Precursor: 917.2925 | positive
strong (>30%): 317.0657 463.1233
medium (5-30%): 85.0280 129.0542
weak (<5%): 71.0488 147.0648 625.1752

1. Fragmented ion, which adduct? [M+H]+
2. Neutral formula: C40H52O24
3. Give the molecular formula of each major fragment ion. 463.1233 C22H23O11+, 129.0542 C6H9O3+, 85.0280 C4H5O2+
4. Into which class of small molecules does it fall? Flavonoid glycosides
5. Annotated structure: COc1c(OC2OC(C)C(O)C(O)C2O)cc2oc(-c3ccc(O)cc3)c(OC3OC(COC4OC(C)C(O)C(O)C4O)C(O)C(O)C3OC3OC(C)C(O)C(O)C3O)c(=O)c2c1O
6. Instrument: Orbitrap ID-X
7. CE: 20% (normalized)
